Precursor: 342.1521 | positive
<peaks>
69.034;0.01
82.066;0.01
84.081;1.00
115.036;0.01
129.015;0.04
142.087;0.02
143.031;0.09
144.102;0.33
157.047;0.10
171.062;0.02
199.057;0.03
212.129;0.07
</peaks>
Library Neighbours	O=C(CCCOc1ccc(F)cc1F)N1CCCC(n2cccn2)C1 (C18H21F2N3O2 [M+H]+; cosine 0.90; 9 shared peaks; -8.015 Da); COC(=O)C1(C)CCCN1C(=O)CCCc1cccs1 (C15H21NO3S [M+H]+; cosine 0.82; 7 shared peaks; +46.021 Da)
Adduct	[M+H]+
Candidate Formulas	C17H21F2NO4 (+2.8 ppm), C15H26F3NS2 (-3.1 ppm), C14H21FN5O2P (+9.2 ppm); 49 CHNOPSFCl formulas within 10 ppm
Formula	C17H21F2NO4
Fragments	157.047 C8H7F2O+, 144.102 C7H14NO2+, 143.031 C7H5F2O+, 129.015 C6H3F2O+, 84.081 C5H10N+
Groups	ester; amide; methoxy; benzene ring; pyrrolidine; aryl fluoride
Smiles	COC(=O)C1(C)CCCN1C(=O)CCCOc1ccc(F)cc1F
Instrument	Bruker timsTOF Pro 2
Collision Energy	40 eV
Ccs	176.3
